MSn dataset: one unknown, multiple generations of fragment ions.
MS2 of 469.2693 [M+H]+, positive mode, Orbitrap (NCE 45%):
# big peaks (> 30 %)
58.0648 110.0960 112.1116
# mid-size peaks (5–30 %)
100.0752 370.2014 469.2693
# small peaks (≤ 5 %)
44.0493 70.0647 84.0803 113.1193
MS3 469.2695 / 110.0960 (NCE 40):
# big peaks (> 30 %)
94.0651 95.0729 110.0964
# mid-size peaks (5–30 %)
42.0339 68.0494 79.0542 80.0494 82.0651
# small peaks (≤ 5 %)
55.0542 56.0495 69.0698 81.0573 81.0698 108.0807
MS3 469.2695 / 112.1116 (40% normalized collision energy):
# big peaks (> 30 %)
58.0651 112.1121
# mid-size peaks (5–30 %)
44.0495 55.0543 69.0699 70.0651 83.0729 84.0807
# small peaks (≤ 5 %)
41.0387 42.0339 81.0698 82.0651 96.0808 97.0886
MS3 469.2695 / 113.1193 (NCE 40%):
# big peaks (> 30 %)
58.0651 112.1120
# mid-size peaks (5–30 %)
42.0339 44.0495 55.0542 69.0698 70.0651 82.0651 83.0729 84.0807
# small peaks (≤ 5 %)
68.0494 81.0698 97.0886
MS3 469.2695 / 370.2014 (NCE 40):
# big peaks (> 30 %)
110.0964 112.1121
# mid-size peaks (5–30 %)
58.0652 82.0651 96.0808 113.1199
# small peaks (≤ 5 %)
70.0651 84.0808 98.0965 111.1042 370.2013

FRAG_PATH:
C27H37N2O5+, minus C20H25NO5 gives C7H12N+
C27H37N2O5+, minus C20H23NO5 gives C7H14N+
C27H37N2O5+, minus C20H22NO5 gives C7H15N+
C27H37N2O5+, minus C5H9NO gives C22H28NO4+
{"formula": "C27H36N2O5", "smiles": "C1(COc2cc(-c3ccc(OC)c(OC)c3)cc3c2OCCN(C(=O)CC)C3)CCCN(C)C1", "name": "I-CBP112"}
